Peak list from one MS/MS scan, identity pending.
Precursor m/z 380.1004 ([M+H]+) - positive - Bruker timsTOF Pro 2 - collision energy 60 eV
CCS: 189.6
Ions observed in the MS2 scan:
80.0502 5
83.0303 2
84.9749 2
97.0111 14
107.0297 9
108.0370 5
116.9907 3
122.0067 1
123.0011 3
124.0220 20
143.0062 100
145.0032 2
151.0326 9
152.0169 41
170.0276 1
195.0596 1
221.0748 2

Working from [M+H]+: M = 380.1004 - 1.0073 = 379.0931 Da.
Taking C18H19ClFN3OS from the 136 candidates at 10 ppm (+2.6 ppm error, RDBE 10).
With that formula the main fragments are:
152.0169 C7H6NOS+, loss of C11H14ClFN2
151.0326 C7H7N2S+, loss of C11H13ClFNO
143.0062 C7H5ClF+, loss of C11H15N3OS
124.0220 C6H6NS+, loss of C12H14ClFN2O
108.0370 C7H5F+, loss of C11H15ClN3OS
107.0297 C7H4F+, loss of C11H16ClN3OS
Cleavage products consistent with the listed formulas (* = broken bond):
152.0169 *C(=O)c1csc(C2CC2)n1
143.0062 *Cc1c(F)cccc1Cl
124.0220 *c1csc(C2CC2)n1
108.0370 *Cc1c(*)cccc1F
In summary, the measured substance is O=C(c1csc(C2CC2)n1)N1CCN(Cc2c(F)cccc2Cl)CC1, of composition C18H19ClFN3OS.
